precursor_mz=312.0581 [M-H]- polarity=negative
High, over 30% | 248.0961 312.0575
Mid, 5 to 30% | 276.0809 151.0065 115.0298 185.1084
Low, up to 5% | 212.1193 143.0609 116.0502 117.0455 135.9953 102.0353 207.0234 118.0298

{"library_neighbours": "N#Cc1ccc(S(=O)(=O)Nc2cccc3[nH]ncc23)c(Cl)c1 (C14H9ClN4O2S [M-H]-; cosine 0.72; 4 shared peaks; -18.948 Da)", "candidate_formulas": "C11H10ClF2N7 (-0.2 ppm), C13H16ClN3O2S (+0.6 ppm), C9H14F6NO2P (-4.0 ppm); 62 CHNOPSFCl formulas within 10 ppm", "formula": "C13H16ClN3O2S", "smiles": "N#Cc1ccc(S(=O)(=O)NCCC2CCCN2)c(Cl)c1", "instrument": "Bruker timsTOF Pro 2", "collision_energy": "stepped 20/40/60 eV", "ccs": "168.8"}
